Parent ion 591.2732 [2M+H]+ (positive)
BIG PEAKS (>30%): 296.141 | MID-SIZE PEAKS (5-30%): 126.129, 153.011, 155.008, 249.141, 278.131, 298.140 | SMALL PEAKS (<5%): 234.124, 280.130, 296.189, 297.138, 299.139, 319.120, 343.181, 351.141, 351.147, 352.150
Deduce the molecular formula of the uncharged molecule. C16H22ClNO2
Write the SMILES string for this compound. Cc1cc(C(=O)N2CCC(O)CC(C)(C)C2)ccc1Cl
What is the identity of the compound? 1-(4-chloro-3-methylbenzoyl)-6,6-dimethylazepan-4-ol
Instrument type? Bruker timsTOF Pro 2
Energy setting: 40 eV
Collision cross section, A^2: 241.4
